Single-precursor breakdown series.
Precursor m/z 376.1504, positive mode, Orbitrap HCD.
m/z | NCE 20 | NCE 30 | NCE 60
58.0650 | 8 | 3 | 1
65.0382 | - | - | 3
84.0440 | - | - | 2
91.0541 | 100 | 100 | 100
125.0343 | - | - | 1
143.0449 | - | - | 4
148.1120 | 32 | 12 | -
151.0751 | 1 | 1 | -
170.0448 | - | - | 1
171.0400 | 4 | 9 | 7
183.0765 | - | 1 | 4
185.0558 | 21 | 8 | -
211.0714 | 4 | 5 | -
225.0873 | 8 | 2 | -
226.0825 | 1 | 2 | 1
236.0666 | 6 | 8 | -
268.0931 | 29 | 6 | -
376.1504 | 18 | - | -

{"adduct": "[M+H]+", "formula": "C18H21N3O6", "smiles": "COC(=O)c1nc(C(C)(C)NC(=O)OCc2ccccc2)n(C)c(=O)c1O"}
